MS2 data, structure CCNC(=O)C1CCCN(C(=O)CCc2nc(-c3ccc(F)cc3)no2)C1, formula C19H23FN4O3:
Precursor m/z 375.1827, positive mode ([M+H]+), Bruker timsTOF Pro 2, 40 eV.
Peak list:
BIG PEAKS (over 30%): 191.0622 148.0563 112.0761 139.1236 157.1341 166.0867 84.0810 137.0515
Collision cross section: 189.7
